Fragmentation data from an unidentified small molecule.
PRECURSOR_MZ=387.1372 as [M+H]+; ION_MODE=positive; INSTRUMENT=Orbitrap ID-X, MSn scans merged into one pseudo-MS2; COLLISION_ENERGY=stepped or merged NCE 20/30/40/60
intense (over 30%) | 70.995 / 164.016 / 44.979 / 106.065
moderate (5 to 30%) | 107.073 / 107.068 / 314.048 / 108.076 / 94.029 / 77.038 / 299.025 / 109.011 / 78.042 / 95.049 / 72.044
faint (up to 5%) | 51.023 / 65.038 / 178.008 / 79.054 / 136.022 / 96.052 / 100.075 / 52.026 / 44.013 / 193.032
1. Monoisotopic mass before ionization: 386.1300
2. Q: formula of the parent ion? C20H23N2O4S+
3. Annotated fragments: 314.048 C16H12NO4S+, 299.025 C15H9NO4S+, 164.016 C8H6NOS+, 95.049 C6H7O+, 79.054 C6H7+, 77.038 C6H5+, 72.044 C3H6NO+, 51.023 C4H3+
4. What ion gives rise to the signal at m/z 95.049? C6H7O+
5. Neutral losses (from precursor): C4H11N (diethylamine) to 314.048
6. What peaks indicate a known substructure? 77.038 = phenyl
7. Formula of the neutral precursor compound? C20H22N2O4S
8. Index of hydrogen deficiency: 11
9. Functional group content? amide, methoxy, benzene ring, furan, thiazole
10. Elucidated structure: CCN(CC)C(=O)c1ccc(OCc2csc(-c3ccco3)n2)c(OC)c1
